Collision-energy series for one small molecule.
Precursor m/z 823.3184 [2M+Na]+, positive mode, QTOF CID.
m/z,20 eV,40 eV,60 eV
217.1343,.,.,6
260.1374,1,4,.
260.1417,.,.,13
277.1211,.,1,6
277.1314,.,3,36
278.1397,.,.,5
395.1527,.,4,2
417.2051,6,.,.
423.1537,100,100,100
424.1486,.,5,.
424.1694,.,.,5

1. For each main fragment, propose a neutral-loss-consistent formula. 277.1314 C16H18N2NaO+
2. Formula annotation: C22H20N6O2
3. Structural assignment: O=C(NC1CCCN(C(=O)c2cnc3[nH]nnc3c2)C1)c1ccc2ccccc2c1
